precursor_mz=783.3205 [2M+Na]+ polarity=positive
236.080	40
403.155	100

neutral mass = 380.1649
formula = C21H21FN4O2
precursor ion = C42H42F2N8NaO4+
smiles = Cc1cc(NC(=O)N2CCOc3ccc(F)cc3C2)nn1Cc1ccccc1
name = N-(1-benzyl-5-methyl-1H-pyrazol-3-yl)-7-fluoro-2,3,4,5-tetrahydro-1,4-benzoxazepine-4-carboxamide
instrument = Bruker timsTOF Pro 2
collision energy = 60 eV
ccs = 261.3
